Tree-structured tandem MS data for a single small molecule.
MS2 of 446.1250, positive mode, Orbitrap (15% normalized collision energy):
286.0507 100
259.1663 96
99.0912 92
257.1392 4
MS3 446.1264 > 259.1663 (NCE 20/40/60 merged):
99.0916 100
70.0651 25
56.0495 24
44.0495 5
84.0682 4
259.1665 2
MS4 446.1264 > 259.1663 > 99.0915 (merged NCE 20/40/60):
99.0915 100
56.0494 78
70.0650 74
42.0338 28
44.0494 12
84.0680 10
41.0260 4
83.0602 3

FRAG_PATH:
C20H22Cl2N7O+ -(C7H3Cl2NO)-> C13H19N6+ -(C8H8N4)-> C5H11N2+
Adduct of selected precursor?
[M+H]+
Q: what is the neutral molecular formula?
C20H21Cl2N7O
Identify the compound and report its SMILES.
Cc1ccc(-n2nnnc2CN2CCN(C(=O)Nc3ccc(Cl)c(Cl)c3)CC2)cc1
